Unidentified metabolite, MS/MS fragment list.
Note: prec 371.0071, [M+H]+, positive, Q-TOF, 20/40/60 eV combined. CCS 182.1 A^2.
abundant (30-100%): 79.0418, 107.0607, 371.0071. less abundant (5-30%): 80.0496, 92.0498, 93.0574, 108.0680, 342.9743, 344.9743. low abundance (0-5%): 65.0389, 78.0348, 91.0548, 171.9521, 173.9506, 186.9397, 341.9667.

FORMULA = C14H15BrN2O3S
SMILES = CCOc1cc(S(=O)(=O)NCc2cccnc2)ccc1Br
